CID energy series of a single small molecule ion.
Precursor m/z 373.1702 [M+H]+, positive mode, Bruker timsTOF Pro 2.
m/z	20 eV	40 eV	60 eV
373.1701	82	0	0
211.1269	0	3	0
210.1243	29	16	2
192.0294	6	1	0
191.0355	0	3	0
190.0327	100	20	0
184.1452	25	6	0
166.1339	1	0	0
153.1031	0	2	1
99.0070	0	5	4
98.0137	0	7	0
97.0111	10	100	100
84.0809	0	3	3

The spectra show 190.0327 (C10H8NOS+) as the strongest signal at low energy, with 97.0111 (C5H5S+) taking its place at high energy.
Label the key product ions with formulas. 210.1243 C10H16N3O2+, 190.0327 C10H8NOS+, 184.1452 C9H18N3O+, 97.0111 C5H5S+
From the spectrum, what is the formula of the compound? C19H24N4O2S
2D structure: O=C(c1cccn1Cc1cccs1)N1CCCC(N2CCNCC2=O)C1
